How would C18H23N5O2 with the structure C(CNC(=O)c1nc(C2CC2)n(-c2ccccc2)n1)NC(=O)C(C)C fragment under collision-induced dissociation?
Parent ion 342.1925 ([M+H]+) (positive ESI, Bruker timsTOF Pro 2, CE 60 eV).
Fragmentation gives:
77.0402,15|89.0399,35|114.0922,26|117.0458,48|195.0676,10|
211.0991,100|212.0867,61
